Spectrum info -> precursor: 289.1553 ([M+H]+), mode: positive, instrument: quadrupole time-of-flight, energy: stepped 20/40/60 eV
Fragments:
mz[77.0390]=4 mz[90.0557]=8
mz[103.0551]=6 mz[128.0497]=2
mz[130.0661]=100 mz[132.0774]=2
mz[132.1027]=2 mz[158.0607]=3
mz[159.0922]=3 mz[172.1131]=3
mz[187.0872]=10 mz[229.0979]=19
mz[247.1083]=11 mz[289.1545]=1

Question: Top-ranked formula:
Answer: C16H20N2O3
Question: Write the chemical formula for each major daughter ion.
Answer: 247.1083 C13H15N2O3+; 229.0979 C13H13N2O2+; 130.0661 C9H8N+
Question: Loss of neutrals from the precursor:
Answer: C3H6 (propene) to 247.1083
Question: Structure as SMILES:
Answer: C(=O)(CCNC(=O)Cc1c[nH]c2ccccc12)OC(C)C
